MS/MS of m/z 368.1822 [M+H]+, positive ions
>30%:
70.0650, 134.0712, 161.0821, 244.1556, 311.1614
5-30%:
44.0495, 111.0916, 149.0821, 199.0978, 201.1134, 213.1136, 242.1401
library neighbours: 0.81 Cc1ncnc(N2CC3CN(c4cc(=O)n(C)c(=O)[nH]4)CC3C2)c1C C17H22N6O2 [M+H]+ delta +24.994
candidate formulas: C16H31FNO3PS (+0.8 ppm), C18H21N7O2 (-2.0 ppm), C15H30NO7P (-2.9 ppm), C16H30ClNO6 (-3.4 ppm); 28 CHNOPSFCl formulas within 5 ppm
formula: C18H21N7O2
fragments: 244.1556 C13H18N5+; 134.0712 C7H8N3+; 70.0650 C4H8N+
diagnostic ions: 70.0650 = pyrrolinium (proline/pyrrolidine immonium)
rdbe: 12
smiles: Cc1cc2c(N3CC4CN(c5cc(=O)n(C)c(=O)[nH]5)CC4C3)nccn2n1
instrument: Orbitrap ID-X
collision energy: NCE 60
